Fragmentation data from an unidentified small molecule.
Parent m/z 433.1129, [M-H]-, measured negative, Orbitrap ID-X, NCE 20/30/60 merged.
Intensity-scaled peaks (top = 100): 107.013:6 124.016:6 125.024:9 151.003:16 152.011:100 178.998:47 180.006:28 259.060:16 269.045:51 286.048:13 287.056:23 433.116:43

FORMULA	C21H22O10
NAME	Isoengeletin
SMILES	CC1OC(OC2C(=O)c3c(O)cc(O)cc3OC2c2ccc(O)cc2)C(O)C(O)C1O
REPORTED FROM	Vitis vinifera, Smilax glabra, Smilax china and 2 more
